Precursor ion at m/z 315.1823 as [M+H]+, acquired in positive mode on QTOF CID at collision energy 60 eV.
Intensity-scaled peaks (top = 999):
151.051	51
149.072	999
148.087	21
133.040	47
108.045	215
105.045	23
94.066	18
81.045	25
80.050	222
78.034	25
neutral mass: 314.1743
formula: C17H22N4O2
fragments: 151.051 C7H7N2O2+, 149.072 C8H9N2O+, 133.040 C7H5N2O+, 108.045 C6H6NO+, 80.050 C5H6N+
smiles: C(=O)(NCc1ccc(OC(C)C)nc1)c1cc(C2CC2)n(C)n1
